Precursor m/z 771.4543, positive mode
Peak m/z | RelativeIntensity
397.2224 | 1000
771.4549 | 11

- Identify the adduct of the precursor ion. [2M+Na]+
- What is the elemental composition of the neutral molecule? C20H30N4O3
- Instrument: Bruker timsTOF Pro 2
- Energy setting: 20 eV
- Collision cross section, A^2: 269.9
